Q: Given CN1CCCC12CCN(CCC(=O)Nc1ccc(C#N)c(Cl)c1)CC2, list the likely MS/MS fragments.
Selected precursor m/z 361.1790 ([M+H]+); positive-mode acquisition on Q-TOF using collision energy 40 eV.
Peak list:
mass,RelativeIntensity,assignment
84.0456,0.11,C4H6NO+
95.0866,0.15,C7H11+
110.0974,0.27,C7H12N+
122.0972,0.10,C8H12N+
124.1130,0.62,C8H14N+
136.1127,1.00,C9H14N+
167.1549,0.14,C10H19N2+
179.0009,0.10,C8H4ClN2O+
207.0329,0.23,C10H8ClN2O+
236.0587,0.17,C11H11ClN3O+
250.0751,0.33,C12H13ClN3O+
330.1375,0.20,C18H21ClN3O+
CCS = 189.3
